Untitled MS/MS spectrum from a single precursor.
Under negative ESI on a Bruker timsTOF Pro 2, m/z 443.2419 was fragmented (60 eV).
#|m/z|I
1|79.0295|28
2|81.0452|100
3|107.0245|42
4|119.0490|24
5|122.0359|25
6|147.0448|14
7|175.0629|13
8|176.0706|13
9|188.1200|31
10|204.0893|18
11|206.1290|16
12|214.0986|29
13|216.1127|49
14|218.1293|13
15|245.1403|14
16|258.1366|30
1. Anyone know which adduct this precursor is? [M+HCOO]-
2. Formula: C21H30N6O2
3. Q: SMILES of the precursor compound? Cc1c(NC(=O)c2cnn(CC(=O)NC3CCCCC3)c2)cnn1C1CCCC1
4. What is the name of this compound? 1-[(cyclohexylcarbamoyl)methyl]-N-(1-cyclopentyl-5-methyl-1H-pyrazol-4-yl)-1H-pyrazole-4-carboxamide
